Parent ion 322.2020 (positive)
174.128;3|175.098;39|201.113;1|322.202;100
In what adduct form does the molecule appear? [M+H]+. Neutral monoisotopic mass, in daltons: 321.1953. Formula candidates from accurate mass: C11H27N7O2S (+0.1 ppm), C19H23N5 (-1.9 ppm), C13H28ClN5O2 (+4.9 ppm); 8 CHNOPSFCl formulas within 5 ppm. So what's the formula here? C19H23N5. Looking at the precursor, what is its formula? C19H24N5+. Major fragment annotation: 175.098 C9H11N4+. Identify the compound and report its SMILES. Cc1cc2c(N3CCN(CCc4ccccc4)CC3)nccn2n1. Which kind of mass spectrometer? Orbitrap ID-X. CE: NCE 15%.
